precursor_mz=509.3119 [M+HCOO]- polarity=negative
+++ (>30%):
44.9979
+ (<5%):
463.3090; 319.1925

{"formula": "C27H44O6", "class": "Steroids and steroid derivatives", "np_class": "Terpenoids / Steroids", "smiles": "C(C)(C)CCC(O)C(C)(O)C1CCC2(O)C3=CC(=O)C4CC(O)C(O)CC4(C)C3CCC12C", "name": "Ponasterone A", "reported_from": "Taxus cuspidata, Taxus brevifolia, Pteridium aquilinum, Taxus wallichiana and 4 more", "instrument": "Orbitrap ID-X", "collision_energy": "30% (normalized)"}
